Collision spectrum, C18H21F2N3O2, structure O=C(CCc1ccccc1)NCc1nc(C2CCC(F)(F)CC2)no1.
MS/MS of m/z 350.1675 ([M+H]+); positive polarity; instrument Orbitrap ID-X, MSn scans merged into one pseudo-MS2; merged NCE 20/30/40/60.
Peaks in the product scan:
strong (>30%): 105.0696 141.0820
medium (5-30%): 77.0384 51.0229 67.0541 79.0541 95.0490 94.0650 103.0540 121.0758 218.1099 91.0538 133.0645 48.0244 104.0493
weak (<5%): 113.0508
